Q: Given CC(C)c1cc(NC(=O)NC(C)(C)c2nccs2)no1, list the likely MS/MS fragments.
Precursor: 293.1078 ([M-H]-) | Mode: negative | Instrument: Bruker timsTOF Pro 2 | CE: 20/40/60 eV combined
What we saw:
* {293.1118, 7}
* {167.0696, 100}
* {125.0722, 8}
* {110.0611, 13}
Collision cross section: 198.1
